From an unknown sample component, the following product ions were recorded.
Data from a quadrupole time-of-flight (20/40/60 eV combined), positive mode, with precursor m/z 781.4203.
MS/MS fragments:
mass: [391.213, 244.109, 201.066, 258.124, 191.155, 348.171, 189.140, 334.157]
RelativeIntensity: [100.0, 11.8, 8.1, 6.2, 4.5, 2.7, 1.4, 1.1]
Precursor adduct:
[2M+H]+
Chemical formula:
C23H26N4O2
Report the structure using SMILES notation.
C1CN(C)CC(Cc2ccccc2)N1C(=O)c1cc(-c2ccc(OC)cc2)n[nH]1
